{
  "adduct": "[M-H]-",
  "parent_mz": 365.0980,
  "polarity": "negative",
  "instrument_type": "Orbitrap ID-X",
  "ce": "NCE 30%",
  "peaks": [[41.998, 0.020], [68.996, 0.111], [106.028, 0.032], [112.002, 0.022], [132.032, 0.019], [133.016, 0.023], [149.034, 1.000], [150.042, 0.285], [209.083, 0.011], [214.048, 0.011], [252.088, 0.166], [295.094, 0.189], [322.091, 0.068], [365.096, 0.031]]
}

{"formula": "C15H13F3N6O2", "smiles": "Nc1nc(OCc2ccc(CNC(=O)C(F)(F)F)cc2)c2[nH]cnc2n1"}
